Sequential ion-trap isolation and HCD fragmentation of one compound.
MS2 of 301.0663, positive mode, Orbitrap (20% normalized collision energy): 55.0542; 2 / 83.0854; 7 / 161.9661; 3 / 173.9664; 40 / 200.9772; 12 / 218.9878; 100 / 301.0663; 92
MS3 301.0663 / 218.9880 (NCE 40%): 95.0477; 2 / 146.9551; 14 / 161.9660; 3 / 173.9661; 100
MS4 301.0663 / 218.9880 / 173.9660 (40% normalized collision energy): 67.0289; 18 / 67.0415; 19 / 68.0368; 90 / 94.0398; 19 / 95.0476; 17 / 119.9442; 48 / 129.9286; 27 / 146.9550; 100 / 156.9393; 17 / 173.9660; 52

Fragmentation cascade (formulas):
C11H18BrN4O+, minus C6H10 gives C5H8BrN4O+, minus CH3NO gives C4H5BrN3+
Q: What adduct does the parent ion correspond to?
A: [M+H]+
Q: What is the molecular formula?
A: C11H17BrN4O
Q: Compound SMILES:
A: Nc1nn(CC(=O)NC2CCCCC2)cc1Br
